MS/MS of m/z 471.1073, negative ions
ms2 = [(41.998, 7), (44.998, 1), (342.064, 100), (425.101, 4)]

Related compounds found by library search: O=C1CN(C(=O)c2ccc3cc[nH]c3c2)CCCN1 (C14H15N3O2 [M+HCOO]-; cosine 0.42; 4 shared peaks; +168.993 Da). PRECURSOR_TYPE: [M+HCOO]-. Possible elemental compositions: C19H21ClF2N4OS (-0.4 ppm), C21H19ClN4O4 (-0.9 ppm), C20H19FN6S2 (-1.3 ppm); 132 CHNOPSFCl formulas within 5 ppm. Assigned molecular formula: C21H19ClN4O4. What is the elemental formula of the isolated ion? C22H20ClN4O6-. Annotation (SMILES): COc1cc2nccc(Oc3ccc(NC(=O)NC4CC4)c(Cl)c3)c2cc1C(N)=O. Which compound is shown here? Lenvatinib. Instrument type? Orbitrap ID-X. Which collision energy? NCE 20.
